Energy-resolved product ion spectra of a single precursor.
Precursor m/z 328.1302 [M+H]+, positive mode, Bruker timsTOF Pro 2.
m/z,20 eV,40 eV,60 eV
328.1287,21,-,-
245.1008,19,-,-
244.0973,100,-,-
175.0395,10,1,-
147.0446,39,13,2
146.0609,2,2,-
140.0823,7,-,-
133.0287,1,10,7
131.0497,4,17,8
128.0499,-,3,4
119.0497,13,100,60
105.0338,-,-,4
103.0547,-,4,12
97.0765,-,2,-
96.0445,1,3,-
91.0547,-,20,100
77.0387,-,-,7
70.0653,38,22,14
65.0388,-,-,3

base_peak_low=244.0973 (C14H14NO3+); base_peak_high=91.0547 (C7H7+)
1. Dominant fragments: 244.0973 C14H14NO3+, 147.0446 C9H7O2+, 133.0287 C8H5O2+, 131.0497 C9H7O+, 119.0497 C8H7O+, 103.0547 C8H7+, 91.0547 C7H7+, 70.0653 C4H8N+
2. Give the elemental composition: C17H17N3O4
3. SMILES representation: Cc1nc(C2CCCN2C(=O)C2Cc3ccccc3C(=O)O2)no1
4. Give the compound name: 3-[2-(5-methyl-1,2,4-oxadiazol-3-yl)pyrrolidine-1-carbonyl]-3,4-dihydro-1H-2-benzopyran-1-one
